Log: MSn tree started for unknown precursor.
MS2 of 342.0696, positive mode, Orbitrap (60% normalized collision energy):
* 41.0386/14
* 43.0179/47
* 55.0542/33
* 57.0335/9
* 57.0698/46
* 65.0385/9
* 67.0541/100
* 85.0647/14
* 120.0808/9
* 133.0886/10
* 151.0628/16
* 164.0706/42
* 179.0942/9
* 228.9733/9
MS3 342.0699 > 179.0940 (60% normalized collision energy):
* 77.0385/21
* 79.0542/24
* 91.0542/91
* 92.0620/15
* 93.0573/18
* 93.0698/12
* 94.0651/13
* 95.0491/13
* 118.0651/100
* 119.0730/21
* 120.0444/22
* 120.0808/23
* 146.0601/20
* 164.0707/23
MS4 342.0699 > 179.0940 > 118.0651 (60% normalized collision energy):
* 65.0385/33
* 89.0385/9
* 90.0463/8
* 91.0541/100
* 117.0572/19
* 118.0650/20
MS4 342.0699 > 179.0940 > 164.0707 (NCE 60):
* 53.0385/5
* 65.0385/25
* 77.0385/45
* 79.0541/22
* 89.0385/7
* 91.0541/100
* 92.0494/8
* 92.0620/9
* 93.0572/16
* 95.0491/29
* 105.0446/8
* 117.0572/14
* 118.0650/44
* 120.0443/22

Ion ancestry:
C15H21BrNO3+ -(C5H8BrO)-> C10H13NO2+ -(CH3)-> C9H10NO2+
{"adduct": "[M+H]+", "formula": "C15H20BrNO3", "smiles": "Brc1cc(C(=O)O)c(C)c(N(CC)C2CCOCC2)c1"}
